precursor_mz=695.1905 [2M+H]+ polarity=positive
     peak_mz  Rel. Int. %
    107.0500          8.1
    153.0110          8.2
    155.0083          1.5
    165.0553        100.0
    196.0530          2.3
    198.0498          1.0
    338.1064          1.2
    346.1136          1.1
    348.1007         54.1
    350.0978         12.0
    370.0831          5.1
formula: C18H18ClNO4
smiles: c1cc(C(=O)N(C)Cc2ccc(OCC(=O)O)cc2)cc(Cl)c1C
instrument: Bruker timsTOF Pro 2
collision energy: stepped 20/40/60 eV
ccs: 243.2
